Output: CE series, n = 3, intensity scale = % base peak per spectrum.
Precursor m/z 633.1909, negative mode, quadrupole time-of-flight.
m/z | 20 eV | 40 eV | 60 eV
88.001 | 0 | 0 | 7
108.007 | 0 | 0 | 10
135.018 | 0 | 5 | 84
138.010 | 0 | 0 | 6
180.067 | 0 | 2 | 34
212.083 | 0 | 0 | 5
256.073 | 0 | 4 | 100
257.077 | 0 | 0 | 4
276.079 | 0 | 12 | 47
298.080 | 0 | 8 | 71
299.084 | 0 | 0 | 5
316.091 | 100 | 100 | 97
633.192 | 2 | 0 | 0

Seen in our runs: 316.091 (C13H13F3N3O3-) tops the low-energy scan, 256.073 (C13H10N3O3-) tops the high-energy scan.
Which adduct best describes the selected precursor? [2M-H]-. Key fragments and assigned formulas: 316.091 C13H13F3N3O3-; 276.079 C13H11FN3O3-; 256.073 C13H10N3O3-; 180.067 C9H10NO3-; 135.018 C4H2F3N2-. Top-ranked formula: C13H14F3N3O3. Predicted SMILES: O=C(NC1CC2CC(C(=O)O)CC21)c1[nH]ncc1C(F)(F)F.
